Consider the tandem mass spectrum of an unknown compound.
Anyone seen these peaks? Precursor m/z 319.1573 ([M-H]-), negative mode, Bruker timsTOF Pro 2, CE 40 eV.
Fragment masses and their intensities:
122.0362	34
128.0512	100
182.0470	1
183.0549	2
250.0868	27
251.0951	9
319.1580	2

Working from [M-H]-: M = 319.1573 + 1.0073 = 320.1646 Da.
10 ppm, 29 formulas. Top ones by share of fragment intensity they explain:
C16H21FN4O2 -0.9 ppm, 77%
C17H25N2O2P -2.5 ppm, 63%
C19H20N4O +2.7 ppm, 98%
C12H17FN10 +7.5 ppm, 65%
C16H24N4OS -7.8 ppm, 77%
The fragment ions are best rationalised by C19H20N4O (delta +2.7 ppm, RDBE 12).
Fragment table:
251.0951 C14H11N4O-, loss of C5H8
250.0868 C14H10N4O-, loss of C5H9
128.0512 C9H6N-, loss of C10H13N3O
122.0362 C5H4N3O-, loss of C14H15N
Possible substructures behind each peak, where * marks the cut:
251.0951 *n1ncc(NC(=O)c2cnc3ccccc3c2)c1C
250.0868 *n1ncc(NC(=O)c2cnc3ccccc3c2)c1C
128.0512 *c1cnc2ccccc2c1
122.0362 *C(=O)Nc1cnn(*)c1C
The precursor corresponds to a C19H20N4O species with structure Cc1c(NC(=O)c2cnc3ccccc3c2)cnn1C1CCCC1.
